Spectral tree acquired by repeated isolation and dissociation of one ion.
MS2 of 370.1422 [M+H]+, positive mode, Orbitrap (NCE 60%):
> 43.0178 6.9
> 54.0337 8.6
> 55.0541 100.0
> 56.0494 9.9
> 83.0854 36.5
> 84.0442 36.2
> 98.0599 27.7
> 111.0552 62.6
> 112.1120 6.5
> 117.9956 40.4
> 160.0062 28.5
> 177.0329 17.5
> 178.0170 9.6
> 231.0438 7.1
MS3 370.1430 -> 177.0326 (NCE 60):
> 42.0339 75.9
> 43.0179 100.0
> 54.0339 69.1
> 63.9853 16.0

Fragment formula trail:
C16H24N3O5S+ -(C11H15NO2)-> C5H9N2O3S+
Question: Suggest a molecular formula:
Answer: C16H23N3O5S
Question: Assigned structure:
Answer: Cc1noc(C)c1S(=O)(=O)NC(=O)C1CC(=O)N(C2CCCCC2)C1
